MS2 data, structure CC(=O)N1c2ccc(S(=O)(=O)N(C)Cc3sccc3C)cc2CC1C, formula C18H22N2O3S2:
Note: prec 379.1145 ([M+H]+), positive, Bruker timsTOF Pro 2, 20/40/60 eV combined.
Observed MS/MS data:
质荷比 & 相对强度 & 归属 \\
77.039 & 0.04 & C6H5+ \\
99.027 & 0.15 & C5H7S+ \\
105.071 & 0.03 &  \\
111.027 & 1.00 & C6H7S+ \\
117.058 & 0.08 & C8H7N+ \\
118.065 & 0.41 & C8H8N+ \\
126.037 & 0.07 & C6H8NS+ \\
132.081 & 0.12 & C9H10N+ \\
133.089 & 0.19 & C9H11N+ \\
140.053 & 0.27 & C7H10NS+ \\
146.097 & 0.02 & C10H12N+ \\
148.076 & 0.34 & C9H10NO+ \\
174.092 & 0.40 & C11H12NO+ \\
180.048 & 0.03 & C9H10NOS+ \\
190.086 & 0.06 &  \\
203.118 & 0.02 &  \\
238.054 & 0.77 & C11H12NO3S+ \\
240.069 & 0.02 & C11H14NO3S+ \\
281.097 & 0.10 & C13H17N2O3S+ \\
379.115 & 0.42 & C18H23N2O3S2+ \\
